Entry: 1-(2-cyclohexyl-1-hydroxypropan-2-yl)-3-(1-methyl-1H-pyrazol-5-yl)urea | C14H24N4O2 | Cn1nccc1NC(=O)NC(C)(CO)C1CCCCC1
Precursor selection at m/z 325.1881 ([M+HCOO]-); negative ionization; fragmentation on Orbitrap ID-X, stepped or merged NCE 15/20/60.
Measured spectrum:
- intense (> 30 %): 279.183 [C14H23N4O2-] 182.119 [C10H16NO2-] 96.056 [C4H6N3-]
- moderate (5–30 %): 41.998 [CNO-]
- faint (≤ 5 %): 81.033 [C3H3N3-] 44.998
